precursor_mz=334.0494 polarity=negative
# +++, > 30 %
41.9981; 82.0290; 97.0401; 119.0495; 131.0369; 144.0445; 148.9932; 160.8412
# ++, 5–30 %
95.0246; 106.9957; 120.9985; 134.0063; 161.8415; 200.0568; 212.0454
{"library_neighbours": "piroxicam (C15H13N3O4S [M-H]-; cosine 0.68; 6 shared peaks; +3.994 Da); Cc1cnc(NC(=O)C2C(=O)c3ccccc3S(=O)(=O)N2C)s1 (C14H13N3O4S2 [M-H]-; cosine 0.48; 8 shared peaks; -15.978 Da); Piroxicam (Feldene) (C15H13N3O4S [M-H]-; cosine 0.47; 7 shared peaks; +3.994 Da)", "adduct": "[M-H]-", "neutral_mass": "335.0576", "formula": "C14H13N3O5S", "fragments": "148.9932 C7H3NOS-; 131.0369 C8H5NO-; 97.0401 C4H5N2O-", "diagnostic_ions": "41.9981 = cyanate", "class": "Benzothiazines", "groups": "amide; sulfonamide; benzene ring", "name": "isoxicam", "smiles": "Cc1cc(NC(=O)C2=C(O)c3ccccc3S(=O)(=O)N2C)no1", "instrument": "Orbitrap ID-X", "collision_energy": "NCE 60%"}
